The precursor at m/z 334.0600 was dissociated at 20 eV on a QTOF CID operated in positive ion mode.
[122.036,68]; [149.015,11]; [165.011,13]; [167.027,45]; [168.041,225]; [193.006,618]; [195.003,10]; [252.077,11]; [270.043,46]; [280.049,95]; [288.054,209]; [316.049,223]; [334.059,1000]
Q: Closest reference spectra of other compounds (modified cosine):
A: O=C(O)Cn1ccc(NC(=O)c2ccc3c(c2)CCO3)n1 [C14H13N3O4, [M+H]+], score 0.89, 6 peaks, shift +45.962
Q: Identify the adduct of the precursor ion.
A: [M+H]+
Q: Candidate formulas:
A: C9H15F3N3O3PS (+1.0 ppm), C8H14F2N3O7P (-3.1 ppm), C15H12ClN3O4 (+3.3 ppm), C10H12FN5O5S (-4.8 ppm), C11H10F3N5O2S (+6.0 ppm); 87 CHNOPSFCl formulas within 10 ppm
Q: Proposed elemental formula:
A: C15H12ClN3O4
Q: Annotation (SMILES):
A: O=C(O)Cn1ccc(NC(=O)C2=Cc3cc(Cl)ccc3OC2)n1
